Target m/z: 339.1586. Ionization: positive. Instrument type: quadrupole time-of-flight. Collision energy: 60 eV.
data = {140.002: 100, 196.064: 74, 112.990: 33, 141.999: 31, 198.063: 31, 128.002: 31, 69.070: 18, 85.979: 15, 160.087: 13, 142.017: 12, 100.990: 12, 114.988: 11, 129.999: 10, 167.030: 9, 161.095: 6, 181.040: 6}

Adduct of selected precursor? [M+H]+
Write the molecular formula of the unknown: C16H23ClN4O2
Which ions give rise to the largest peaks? 196.064 C9H11ClN3+; 140.002 C5H3ClN3+; 112.990 C4H2ClN2+
Elucidated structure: COC1CCN(C(=O)c2nc(N3CCCCC3)ncc2Cl)CC1
